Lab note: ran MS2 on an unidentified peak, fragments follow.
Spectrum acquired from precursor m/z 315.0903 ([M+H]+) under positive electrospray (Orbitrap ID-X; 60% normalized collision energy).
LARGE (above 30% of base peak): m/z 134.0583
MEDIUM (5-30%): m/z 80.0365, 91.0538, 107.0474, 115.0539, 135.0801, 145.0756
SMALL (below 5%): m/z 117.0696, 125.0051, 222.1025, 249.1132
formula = C15H14N4O2S
smiles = O=S(=O)(Nc1cccn2cnnc12)c1ccc2c(c1)CCC2
name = N-{[1,2,4]TRIAZOLO[4,3-A]PYRIDIN-8-YL}-2,3-DIHYDRO-1H-INDENE-5-SULFONAMIDE
